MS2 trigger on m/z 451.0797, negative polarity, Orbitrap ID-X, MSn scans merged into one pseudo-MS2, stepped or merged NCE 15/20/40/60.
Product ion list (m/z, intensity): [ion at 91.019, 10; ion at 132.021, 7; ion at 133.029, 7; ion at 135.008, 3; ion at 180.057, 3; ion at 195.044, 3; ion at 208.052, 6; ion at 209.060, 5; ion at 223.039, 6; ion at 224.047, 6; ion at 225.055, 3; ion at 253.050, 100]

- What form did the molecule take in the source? [M+Cl]-
- Which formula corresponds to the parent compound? C21H20O9
- Putative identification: Daidzin
- Structural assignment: O=c1c(-c2ccc(O)cc2)coc2cc(OC3OC(CO)C(O)C(O)C3O)ccc12
